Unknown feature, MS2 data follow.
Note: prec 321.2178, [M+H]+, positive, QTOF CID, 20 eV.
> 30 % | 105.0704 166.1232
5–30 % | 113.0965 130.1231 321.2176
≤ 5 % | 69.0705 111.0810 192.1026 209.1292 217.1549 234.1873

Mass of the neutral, [M+H]+ basis: 321.2178 - 1.0073 = 320.2105 Da
At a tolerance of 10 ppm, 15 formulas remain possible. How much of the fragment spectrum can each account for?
C11H28N8OS -0.5 ppm, 36%
C18H28N2O3 +1.7 ppm, 98%
C12H29N6O2P +4.9 ppm, 36%
C16H25FN6 -6.1 ppm, 59%
C11H25FN8O2 +6.5 ppm, 36%
m/z 209.1292 fits C18H28N2O3 (as C11H17N2O2+) and rules out C16H25FN6.
C18H28N2O3 explains the most fragment signal, so it is taken as the formula (+1.7 ppm, 6 rings plus double bonds).
Identify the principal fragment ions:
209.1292 C11H17N2O2+, loss of C7H12O
166.1232 C10H16NO+, loss of C8H13NO2
130.1231 C7H16NO+, loss of C11H13NO2
113.0965 C7H13O+, loss of C11H16N2O2
105.0704 C8H9+, loss of C10H20N2O3
Bond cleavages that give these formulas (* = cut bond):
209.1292 *NC(=O)N(CCO)Cc1ccc(C)cc1
166.1232 *N(CCO)Cc1ccc(C)cc1
130.1231 *NC1CC(C)OC(C)C1
113.0965 *C1CC(C)OC(C)C1
The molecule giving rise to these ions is Cc1ccc(CN(CCO)C(=O)NC2CC(C)OC(C)C2)cc1 (C18H28N2O3).
